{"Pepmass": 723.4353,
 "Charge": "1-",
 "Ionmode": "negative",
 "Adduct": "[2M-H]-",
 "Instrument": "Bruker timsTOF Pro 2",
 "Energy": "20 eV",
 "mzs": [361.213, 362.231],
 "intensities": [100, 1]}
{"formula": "C20H30N2O4", "rdbe": "7"}
